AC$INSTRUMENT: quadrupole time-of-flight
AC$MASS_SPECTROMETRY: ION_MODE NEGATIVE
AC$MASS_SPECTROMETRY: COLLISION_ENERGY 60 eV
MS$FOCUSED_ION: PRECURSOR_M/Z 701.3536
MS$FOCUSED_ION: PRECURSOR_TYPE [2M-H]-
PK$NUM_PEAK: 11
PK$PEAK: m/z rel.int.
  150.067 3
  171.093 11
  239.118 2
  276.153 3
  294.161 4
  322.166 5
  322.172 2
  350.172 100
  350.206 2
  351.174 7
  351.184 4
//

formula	C18H21N7O
smiles	Cc1cc(C)n(-c2ccc(C(=O)N3CCCC(c4nnn[nH]4)C3)cc2)n1
